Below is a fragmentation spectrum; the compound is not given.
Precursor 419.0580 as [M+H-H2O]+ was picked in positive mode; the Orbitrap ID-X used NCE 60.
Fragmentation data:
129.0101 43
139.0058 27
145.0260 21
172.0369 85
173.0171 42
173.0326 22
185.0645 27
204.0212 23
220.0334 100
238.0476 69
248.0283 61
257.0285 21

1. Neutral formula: C19H13BClF3N2O4
2. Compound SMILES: O=C(Nc1ccc(Cl)cc1B(O)O)c1ccc(Oc2ccc(C(F)(F)F)cc2)nc1
3. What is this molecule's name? HSL-IN-1
